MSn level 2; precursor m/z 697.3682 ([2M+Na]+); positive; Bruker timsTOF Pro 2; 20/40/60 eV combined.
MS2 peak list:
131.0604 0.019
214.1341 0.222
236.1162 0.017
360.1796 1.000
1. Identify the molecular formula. C19H23N5O
2. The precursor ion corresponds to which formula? C38H46N10NaO2+
3. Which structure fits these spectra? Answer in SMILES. c1ccn2cc(CN3CCCCC3c3nnc(C4CCC4)o3)nc2c1
